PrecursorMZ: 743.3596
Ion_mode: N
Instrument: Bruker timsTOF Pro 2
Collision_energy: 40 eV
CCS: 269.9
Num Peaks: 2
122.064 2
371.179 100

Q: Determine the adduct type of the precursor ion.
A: [2M-H]-
Q: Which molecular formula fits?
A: C24H24N2O2
Q: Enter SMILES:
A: O=C(CCc1ccc(=O)[nH]c1)NC(c1ccccc1)C1CC1c1ccccc1
